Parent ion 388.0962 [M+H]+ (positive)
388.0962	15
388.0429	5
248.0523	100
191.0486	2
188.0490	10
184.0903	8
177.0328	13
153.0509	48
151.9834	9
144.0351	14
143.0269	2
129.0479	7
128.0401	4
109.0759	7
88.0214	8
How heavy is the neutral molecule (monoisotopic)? 387.0887
Which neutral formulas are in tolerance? C16H19F2N3O2S2 (+0.6 ppm), C19H10FN7O2 (+2.4 ppm), C11H11F6N7O2 (+2.8 ppm); 85 CHNOPSFCl formulas within 5 ppm
What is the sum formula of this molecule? C16H19F2N3O2S2
Which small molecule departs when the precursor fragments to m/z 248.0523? C8H6F2
Substructures: sulfonamide; thioether; benzene ring; imidazole; aryl fluoride
Compound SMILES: Cc1nc(S(=O)(=O)N2CCSC(c3cc(F)ccc3F)CC2)cn1C
Instrument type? Orbitrap ID-X
CE: NCE 30
